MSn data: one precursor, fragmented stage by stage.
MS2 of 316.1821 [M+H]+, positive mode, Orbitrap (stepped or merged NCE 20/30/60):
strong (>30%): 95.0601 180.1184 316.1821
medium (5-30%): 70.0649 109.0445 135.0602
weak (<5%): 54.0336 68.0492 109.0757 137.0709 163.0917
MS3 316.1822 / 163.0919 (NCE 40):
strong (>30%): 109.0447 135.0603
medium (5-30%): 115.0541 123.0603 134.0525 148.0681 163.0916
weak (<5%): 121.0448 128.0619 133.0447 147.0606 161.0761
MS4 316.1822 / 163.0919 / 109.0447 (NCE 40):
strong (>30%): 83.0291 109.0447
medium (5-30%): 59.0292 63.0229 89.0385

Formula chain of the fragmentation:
C18H23FN3O+, minus C7H11N3O gives C11H12F+, minus C4H6 gives C7H6F+
{"formula": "C18H22FN3O", "smiles": "Cn1cc(CCC(=O)N2CCCC2Cc2cccc(F)c2)cn1"}
